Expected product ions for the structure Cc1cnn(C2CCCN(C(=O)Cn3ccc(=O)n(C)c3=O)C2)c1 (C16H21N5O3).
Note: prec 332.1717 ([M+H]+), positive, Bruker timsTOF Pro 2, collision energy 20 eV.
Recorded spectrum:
over 30%: 139.051,166.135,167.046,332.172
5 to 30%: 84.081
up to 5%: 82.029
